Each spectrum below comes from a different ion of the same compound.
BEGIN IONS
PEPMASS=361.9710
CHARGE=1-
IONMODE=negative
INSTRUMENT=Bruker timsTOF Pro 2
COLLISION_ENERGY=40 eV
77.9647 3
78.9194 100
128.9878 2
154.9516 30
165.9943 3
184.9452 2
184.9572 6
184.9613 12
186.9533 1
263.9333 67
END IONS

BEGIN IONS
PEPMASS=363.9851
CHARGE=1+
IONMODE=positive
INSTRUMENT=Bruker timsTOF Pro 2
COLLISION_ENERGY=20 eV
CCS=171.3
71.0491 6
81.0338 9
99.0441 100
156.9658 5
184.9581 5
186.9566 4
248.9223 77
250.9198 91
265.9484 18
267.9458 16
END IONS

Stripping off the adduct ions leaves 362.9783 from 361.9710 as [M-H]-; 362.9778 from 363.9851 as [M+H]+.
Formula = C12H14BrNO5S
Fragments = from the [M+H]+ precursor, 265.9484 C7H9BrNO3S+, 248.9223 C7H6BrO3S+, 99.0441 C5H7O2+, 81.0338 C5H5O+, 71.0491 C4H7O+
Smiles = COc1ccc(Br)cc1S(=O)(=O)NC1CC(C(=O)O)C1
Name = 3-(5-bromo-2-methoxybenzenesulfonamido)cyclobutane-1-carboxylic acid
